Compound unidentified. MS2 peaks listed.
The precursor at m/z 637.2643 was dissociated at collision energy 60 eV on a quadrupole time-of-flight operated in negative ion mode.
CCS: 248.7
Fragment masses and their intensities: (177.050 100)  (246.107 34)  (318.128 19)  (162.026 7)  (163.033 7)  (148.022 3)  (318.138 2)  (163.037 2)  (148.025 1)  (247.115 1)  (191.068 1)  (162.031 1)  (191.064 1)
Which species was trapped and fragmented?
[2M-H]-
Which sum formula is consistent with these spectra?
C16H21N3O2S
Identified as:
3-[3-methyl-4-(7-methyl-1,3-benzothiazol-2-yl)piperazin-1-yl]propanoic acid
Best-matching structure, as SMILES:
Cc1cccc2nc(N3CCN(CCC(=O)O)CC3C)sc12
